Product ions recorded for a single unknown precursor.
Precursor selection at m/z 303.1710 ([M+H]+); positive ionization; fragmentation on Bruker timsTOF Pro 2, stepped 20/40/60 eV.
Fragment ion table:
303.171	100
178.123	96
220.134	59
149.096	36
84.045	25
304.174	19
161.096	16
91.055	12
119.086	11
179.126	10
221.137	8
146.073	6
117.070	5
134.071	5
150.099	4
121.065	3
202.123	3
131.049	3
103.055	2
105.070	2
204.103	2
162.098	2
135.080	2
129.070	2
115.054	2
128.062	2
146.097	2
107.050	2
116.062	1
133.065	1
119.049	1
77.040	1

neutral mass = 302.1630
precursor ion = C17H23N2O3+
fragments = 220.134 C13H18NO2+; 178.123 C11H16NO+; 161.096 C11H13O+; 149.096 C10H13O+; 84.045 C4H6NO+
diagnostic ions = 91.055 = benzyl/tropylium
formula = C17H22N2O3
rdbe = 8
groups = amide; lactam; methoxy; benzene ring
smiles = N1C(=O)CCC1CC(=O)N1CCc2cccc(OC)c2CC1
